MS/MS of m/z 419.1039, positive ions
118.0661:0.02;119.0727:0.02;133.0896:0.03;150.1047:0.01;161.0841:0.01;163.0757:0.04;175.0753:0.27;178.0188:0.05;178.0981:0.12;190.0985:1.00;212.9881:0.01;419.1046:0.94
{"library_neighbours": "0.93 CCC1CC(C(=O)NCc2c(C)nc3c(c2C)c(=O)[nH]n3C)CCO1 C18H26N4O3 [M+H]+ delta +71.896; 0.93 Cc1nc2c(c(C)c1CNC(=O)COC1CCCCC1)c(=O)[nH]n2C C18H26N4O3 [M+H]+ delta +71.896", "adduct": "[M+H]+", "formula": "C20H20Cl2N4O2", "groups": "amide, benzene ring, pyridine, pyrazole, aryl chloride", "smiles": "Cc1nc2c(c(C)c1CNC(=O)C1CC1c1ccc(Cl)c(Cl)c1)c(=O)[nH]n2C", "instrument": "Bruker timsTOF Pro 2", "collision_energy": "20/40/60 eV combined", "ccs": "207.2"}
